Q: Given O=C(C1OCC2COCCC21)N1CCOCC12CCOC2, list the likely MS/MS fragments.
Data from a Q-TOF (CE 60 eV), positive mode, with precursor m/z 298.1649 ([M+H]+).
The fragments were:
HIGH (30-100%) at m/z 77.0391, 79.0546, 81.0705, 83.0496, 97.0651.
MID (5-30%) at m/z 67.0547, 69.0339, 69.0705, 72.0446, 81.0338, 85.0290, 86.0607, 95.0495, 96.0817, 98.0603, 109.0651, 116.0710, 126.0909, 127.0760, 144.1027.
Ion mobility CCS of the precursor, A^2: 165.5
